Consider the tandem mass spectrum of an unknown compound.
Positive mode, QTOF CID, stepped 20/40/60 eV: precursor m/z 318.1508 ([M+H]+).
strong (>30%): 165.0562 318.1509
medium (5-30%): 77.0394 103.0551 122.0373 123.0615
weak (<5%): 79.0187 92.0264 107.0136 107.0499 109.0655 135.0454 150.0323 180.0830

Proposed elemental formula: C18H20FNO3. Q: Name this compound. N-[2-(2-fluorophenyl)ethyl]-2,4-dimethoxy-N-methylbenzamide. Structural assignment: COc1ccc(C(=O)N(C)CCc2ccccc2F)c(OC)c1.
